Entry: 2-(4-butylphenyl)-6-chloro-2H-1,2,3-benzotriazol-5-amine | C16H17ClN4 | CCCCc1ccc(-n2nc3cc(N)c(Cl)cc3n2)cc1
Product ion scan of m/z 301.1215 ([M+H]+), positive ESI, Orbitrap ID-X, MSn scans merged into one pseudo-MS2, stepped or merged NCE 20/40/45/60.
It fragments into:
| m/z | rel. int. |
|---|---|
| 301.1214 | 100 |
| 245.0588 | 13 |
| 266.1526 | 10 |
| 195.0918 | 8 |
| 92.0493 | 7 |
| 91.0542 | 7 |
| 223.0980 | 6 |
| 216.0450 | 6 |
| 210.0900 | 4 |
| 182.0839 | 3 |
| 181.0761 | 3 |
| 57.0696 | 3 |
| 265.1447 | 2 |
| 65.0385 | 2 |
| 258.0671 | 2 |
| 91.0415 | 2 |
